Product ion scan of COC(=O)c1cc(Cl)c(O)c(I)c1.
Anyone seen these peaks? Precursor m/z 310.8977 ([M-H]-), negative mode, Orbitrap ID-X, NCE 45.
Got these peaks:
msms = {
    126.9043: 100,
    310.8967: 15,
    155.9976: 12,
    251.8835: 5,
    183.9923: 3,
    124.0159: 2
}
